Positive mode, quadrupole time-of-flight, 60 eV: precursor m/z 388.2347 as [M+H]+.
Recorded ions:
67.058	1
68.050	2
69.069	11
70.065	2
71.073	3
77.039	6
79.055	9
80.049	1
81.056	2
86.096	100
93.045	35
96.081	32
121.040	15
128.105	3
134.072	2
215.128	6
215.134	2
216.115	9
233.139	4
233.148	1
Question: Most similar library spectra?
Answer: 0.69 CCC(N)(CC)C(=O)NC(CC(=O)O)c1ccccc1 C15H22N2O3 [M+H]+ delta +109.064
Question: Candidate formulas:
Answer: C20H29N5O3 (+1.0 ppm), C17H30FN5O4 (-2.0 ppm), C18H34N3O4P (-3.3 ppm), C15H29F4N5O2 (+4.4 ppm); 43 CHNOPSFCl formulas within 10 ppm
Question: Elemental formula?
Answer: C20H29N5O3
Question: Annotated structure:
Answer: CC(=O)NC(C(=O)N1CC2CCC1CN2C(=O)c1cnc(C)cn1)C(C)(C)C
